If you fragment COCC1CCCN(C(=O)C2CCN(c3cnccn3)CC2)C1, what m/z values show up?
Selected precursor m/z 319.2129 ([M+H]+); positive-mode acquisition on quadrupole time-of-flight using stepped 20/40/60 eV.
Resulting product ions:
m/z 319.214(1.00) "C17H27N4O2+",190.099(0.96) "C10H12N3O+",108.057(0.50) "C5H6N3+",162.104(0.38) "C9H12N3+",134.072(0.15) "C7H8N3+",130.124(0.09) "C7H16NO+",172.088(0.06) "C10H10N3+",160.088(0.04) "C9H10N3+",79.030(0.04) "C4H3N2+",224.166(0.03) "C13H22NO2+",98.097(0.03) "C6H12N+",107.061(0.02) "C6H7N2+",146.073(0.02) "C8H8N3+",81.046(0.02) "C4H5N2+"
